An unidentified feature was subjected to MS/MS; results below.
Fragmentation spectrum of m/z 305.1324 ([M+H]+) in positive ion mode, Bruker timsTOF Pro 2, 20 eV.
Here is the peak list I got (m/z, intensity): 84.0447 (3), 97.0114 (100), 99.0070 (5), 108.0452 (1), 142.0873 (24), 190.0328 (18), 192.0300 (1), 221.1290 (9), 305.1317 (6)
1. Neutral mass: 304.1245
2. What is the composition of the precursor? C16H21N2O2S+
3. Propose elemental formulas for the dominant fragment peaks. 221.1290 C12H17N2O2+, 190.0328 C10H8NOS+, 142.0873 C7H12NO2+, 97.0114 C5H5S+
4. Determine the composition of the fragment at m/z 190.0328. C10H8NOS+
5. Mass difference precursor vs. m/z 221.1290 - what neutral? C4H4S
6. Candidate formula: C16H20N2O2S
7. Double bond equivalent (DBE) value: 8
8. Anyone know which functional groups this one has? amide, morpholine, thiophene
9. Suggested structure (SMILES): c1csc(Cn2cccc2C(=O)N2CC(C)OC(C)C2)c1
